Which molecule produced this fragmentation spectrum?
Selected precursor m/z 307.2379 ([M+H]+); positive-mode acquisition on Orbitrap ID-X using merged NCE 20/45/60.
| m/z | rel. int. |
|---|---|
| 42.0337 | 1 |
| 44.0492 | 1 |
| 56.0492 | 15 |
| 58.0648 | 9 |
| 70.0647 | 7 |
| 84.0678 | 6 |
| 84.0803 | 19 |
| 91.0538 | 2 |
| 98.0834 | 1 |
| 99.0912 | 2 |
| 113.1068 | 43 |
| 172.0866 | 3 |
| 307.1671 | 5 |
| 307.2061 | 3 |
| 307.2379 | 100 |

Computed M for [M+H]+: 307.2379 - 1.0073 = 306.2306
Elemental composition C18H30N2O2 (-0.3 ppm, RDBE 5), picked from 5 formulas within 5 ppm.
Formulas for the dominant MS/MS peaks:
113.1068 C6H13N2+, loss of C12H18O2
84.0803 C5H10N+, loss of C13H21NO2
84.0678 C4H8N2+, loss of C14H23O2
70.0647 C4H8N+, loss of C14H23NO2
58.0648 C3H8N+, loss of C15H23NO2
56.0492 C3H6N+, loss of C15H25NO2
Bond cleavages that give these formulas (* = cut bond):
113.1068 *CCN1CCNCC1
84.0678 *N1CCNCC1
70.0647 *CCNCC*
Output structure Cc1ccc(C(C)C)c(OCCOCCN2CCNCC2)c1, formula C18H30N2O2.
